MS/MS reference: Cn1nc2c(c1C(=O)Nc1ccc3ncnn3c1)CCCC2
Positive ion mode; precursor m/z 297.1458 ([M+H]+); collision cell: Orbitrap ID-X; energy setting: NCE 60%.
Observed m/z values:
strong (>30%): 161.046
medium (5-30%): 95.060 137.034 163.087
weak (<5%): 106.040 134.035 136.051 137.107
